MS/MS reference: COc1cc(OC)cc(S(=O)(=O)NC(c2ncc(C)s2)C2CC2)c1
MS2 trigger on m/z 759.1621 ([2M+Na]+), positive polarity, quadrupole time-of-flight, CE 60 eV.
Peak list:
'122.005' '0.03', '150.036' '0.03', '152.054' '1.00', '240.030' '0.06', '294.059' '0.05', '391.076' '0.76'
